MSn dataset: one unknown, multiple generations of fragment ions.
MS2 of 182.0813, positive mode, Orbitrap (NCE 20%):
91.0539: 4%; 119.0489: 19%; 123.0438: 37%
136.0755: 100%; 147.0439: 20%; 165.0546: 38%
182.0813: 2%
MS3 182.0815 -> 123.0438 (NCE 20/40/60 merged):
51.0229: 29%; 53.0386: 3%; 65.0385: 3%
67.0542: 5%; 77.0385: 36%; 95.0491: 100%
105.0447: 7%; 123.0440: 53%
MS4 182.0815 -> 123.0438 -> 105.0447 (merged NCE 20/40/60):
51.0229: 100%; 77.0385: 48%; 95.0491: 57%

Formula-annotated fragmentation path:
C9H12NO3+ -(C2H5NO)-> C7H7O2+
Ionization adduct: [M+H]+
Anyone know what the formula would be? C9H11NO3
Which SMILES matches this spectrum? NC(Cc1ccc(O)cc1)C(=O)O
Record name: L-tyrosine
What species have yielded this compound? Caenorhabditis elegans, Vicia faba, Triticum aestivum and others
